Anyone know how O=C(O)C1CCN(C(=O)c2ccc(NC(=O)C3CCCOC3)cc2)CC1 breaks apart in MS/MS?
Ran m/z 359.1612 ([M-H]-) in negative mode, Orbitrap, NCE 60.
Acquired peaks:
204.102[48] | 128.071[77] | 92.050[100]
